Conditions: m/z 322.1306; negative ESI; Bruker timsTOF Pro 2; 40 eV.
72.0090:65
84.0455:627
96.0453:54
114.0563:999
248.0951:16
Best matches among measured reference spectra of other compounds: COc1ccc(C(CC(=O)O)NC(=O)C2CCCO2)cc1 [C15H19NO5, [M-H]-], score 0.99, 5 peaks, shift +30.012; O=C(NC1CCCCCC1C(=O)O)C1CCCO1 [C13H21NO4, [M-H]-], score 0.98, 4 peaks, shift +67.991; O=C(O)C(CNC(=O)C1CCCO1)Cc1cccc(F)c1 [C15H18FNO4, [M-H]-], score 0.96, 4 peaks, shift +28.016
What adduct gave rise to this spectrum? [M-H]-
Monoisotopic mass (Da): 323.1369
Formula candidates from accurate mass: C9H18F5N5O2 (-0.6 ppm), C17H17N5O2 (-1.1 ppm), C16H21NO6 (+3.1 ppm), C11H22ClN5O4 (+5.7 ppm); 33 CHNOPSFCl formulas within 10 ppm
Which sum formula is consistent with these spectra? C16H21NO6
Mass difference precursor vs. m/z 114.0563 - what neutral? C11H12O4
RDBE: 7
Structural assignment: COc1ccc(C(CC(=O)O)NC(=O)C2CCCO2)cc1OC
